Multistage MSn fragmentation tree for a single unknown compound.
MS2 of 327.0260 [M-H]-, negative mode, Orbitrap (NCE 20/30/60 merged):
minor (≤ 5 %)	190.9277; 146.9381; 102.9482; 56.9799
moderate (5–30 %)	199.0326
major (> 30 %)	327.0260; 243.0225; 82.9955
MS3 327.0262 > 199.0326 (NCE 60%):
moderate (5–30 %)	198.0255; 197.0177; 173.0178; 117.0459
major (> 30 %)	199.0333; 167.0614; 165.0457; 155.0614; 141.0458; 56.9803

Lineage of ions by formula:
C16H11N2O2S2- -(C5H4O2S)-> C11H7N2S-
1. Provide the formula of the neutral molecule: C16H12N2O2S2
2. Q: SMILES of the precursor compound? O=C(Nc1ccccc1NC(=O)c1cccs1)c1cccs1
